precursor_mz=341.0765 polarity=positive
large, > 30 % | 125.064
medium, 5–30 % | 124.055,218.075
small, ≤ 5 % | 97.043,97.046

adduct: [M+H]+
neutral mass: 340.0693
formula: C15H14F2N2O3S
fragments: 124.055 C7H7FN+
smiles: c1(NC(C)=O)cc(S(=O)(=O)Nc2ccc(F)c(C)c2)ccc1F
instrument: Bruker timsTOF Pro 2
collision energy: 40 eV
ccs: 180.6
